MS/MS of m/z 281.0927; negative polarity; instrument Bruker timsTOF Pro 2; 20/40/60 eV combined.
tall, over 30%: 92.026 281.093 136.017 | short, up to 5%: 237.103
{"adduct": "[M-H]-", "candidate_formulas": "C16H14N2O3 (-1.7 ppm), C8H16ClFN6O2 (-2.7 ppm), C16H17ClF2 (+4.6 ppm), C9H19N2O6P (+6.7 ppm), C13H21ClF2S (-7.4 ppm); 32 CHNOPSFCl formulas within 10 ppm", "formula": "C16H14N2O3", "name": "{8-methylimidazo[1,2-a]pyridin-2-yl}methyl 4-hydroxybenzoate", "smiles": "Cc1cccn2cc(COC(=O)c3ccc(O)cc3)nc12"}
